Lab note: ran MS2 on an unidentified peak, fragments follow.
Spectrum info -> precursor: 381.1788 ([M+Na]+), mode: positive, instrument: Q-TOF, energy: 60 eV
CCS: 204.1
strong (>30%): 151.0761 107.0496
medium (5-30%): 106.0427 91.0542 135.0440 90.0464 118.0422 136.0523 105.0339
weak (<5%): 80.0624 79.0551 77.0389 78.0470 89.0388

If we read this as [M+Na]+, the neutral should be 381.1788 - 22.9892 = 358.1896 Da.
Accurate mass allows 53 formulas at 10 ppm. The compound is C20H26N2O4 (+0.9 ppm, 9 rings plus double bonds).
Major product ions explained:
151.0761 C9H11O2+, loss of C11H15N2NaO2
135.0440 C8H7O2+, loss of C12H19N2NaO2
118.0422 C8H6O+, loss of C12H20N2NaO3
107.0496 C7H7O+, loss of C13H19N2NaO3; hydroxybenzyl
106.0427 C7H6O+, loss of C13H20N2NaO3
91.0542 C7H7+, loss of C13H19N2NaO4; benzyl/tropylium
90.0464 C7H6+, loss of C13H20N2NaO4
Candidate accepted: COc1ccc(COC(=O)c2cc(C3CC3)n(C(C)(C)C)n2)cc1OC, C20H26N2O4.
